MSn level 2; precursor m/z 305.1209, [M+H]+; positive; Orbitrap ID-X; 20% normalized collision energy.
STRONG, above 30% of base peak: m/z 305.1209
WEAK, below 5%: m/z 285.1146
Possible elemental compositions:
C15H14F2N4O (+0.2 ppm), C9H16N6O6 (+1.6 ppm), C7H18F2N6O3S (+2.3 ppm), C14H18F2O5 (+4.6 ppm); 21 CHNOPSFCl formulas within 5 ppm
Give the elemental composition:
C15H14F2N4O
Please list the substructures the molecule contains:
amide; benzene ring; pyrrolidine; pyrimidine; aryl fluoride
Putative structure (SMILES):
c1ccccc1-c1ncnc(N2CCC(F)(C(N)=O)C2)c1F
